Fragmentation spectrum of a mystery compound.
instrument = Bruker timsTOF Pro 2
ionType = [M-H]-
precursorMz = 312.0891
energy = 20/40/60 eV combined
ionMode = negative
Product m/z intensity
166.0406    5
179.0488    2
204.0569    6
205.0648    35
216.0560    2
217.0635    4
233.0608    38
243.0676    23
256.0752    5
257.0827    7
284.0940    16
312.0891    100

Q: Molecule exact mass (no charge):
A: 313.0964
Q: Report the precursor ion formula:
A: C18H10N5O-
Q: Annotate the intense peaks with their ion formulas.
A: 284.0940 C17H10N5-, 257.0827 C16H9N4-, 233.0608 C14H7N3O-, 204.0569 C13H6N3-
Q: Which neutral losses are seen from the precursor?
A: CO (carbon monoxide) to 284.0940
Q: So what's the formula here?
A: C18H11N5O
Q: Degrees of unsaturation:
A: 16
Q: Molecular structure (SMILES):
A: N#Cc1ccc2[nH]c(-c3ccc(Oc4cnccn4)cc3)nc2c1
Q: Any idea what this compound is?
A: 2-[4-(pyrazin-2-yloxy)phenyl]-1H-1,3-benzodiazole-5-carbonitrile
